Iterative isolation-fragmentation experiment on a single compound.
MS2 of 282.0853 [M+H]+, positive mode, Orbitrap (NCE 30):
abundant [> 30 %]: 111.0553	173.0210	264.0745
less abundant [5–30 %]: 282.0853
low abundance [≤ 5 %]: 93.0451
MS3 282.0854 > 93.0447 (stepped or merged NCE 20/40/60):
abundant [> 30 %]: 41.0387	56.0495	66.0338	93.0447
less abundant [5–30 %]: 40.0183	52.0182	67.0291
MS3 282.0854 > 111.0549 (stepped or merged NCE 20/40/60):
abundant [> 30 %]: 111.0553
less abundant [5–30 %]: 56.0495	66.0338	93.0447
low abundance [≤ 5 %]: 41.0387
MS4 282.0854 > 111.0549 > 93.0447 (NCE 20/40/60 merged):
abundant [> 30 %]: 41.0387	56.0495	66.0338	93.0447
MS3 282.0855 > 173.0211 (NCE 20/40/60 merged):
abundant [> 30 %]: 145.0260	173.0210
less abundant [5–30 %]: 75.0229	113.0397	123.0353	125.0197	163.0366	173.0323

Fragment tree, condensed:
C13H11F3N3O+ -(C8H6F3NO)-> C5H5N2+
C13H11F3N3O+ -(C5H7N3)-> C8H4F3O+
1. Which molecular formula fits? C13H10F3N3O
2. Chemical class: Trifluoromethylbenzenes
3. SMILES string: Nc1ccc(NC(=O)c2ccc(C(F)(F)F)cc2)nc1
4. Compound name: TFAP
